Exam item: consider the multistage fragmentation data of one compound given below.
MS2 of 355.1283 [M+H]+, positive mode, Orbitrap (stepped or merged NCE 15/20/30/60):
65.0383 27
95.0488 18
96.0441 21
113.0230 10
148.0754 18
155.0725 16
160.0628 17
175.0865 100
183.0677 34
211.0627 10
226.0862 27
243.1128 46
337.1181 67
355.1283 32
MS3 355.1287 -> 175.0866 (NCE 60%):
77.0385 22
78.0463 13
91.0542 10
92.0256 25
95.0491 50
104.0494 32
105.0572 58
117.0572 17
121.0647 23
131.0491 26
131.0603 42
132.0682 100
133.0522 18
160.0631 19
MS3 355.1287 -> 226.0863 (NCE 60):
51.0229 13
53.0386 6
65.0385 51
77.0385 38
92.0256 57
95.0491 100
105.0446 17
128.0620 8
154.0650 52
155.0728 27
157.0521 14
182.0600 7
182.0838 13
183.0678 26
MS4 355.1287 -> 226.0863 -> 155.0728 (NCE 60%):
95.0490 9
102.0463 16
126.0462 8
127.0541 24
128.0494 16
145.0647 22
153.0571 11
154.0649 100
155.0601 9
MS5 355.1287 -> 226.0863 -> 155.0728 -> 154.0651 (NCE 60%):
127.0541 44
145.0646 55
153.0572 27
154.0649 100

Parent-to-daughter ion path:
C19H19N2O5+ -(C9H8O4)-> C10H11N2O+
C19H19N2O5+ -(C5H7NO3)-> C14H12NO2+
Formula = C19H18N2O5
Smiles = COc1ccc(C2=NN(C(=O)C3CC3C(=O)O)C(c3ccco3)C2)cc1
